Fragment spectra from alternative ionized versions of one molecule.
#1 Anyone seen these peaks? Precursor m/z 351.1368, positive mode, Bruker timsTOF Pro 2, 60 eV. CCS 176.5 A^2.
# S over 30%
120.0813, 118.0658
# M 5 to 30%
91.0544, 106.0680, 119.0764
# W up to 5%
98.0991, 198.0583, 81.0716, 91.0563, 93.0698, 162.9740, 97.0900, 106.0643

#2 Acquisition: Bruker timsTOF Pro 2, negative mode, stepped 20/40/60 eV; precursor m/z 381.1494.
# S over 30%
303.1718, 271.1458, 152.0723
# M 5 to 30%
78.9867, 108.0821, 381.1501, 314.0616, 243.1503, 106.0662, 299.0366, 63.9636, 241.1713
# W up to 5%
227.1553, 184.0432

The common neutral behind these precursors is 382.1557 from 351.1368 as [M+H-CH3OH]+; 382.1567 from 381.1494 as [M-H]-.
Formula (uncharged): C18H26N2O5S
Exercise: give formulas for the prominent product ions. from the [M+H-CH3OH]+ precursor, 198.0583 C9H12NO2S+; 120.0813 C8H10N+; 118.0658 C8H8N+; 91.0544 C7H7+; 81.0716 C6H9+
Inferred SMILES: COC(=O)C1(NC(=O)CN(c2ccccc2C)S(C)(=O)=O)CCCCC1
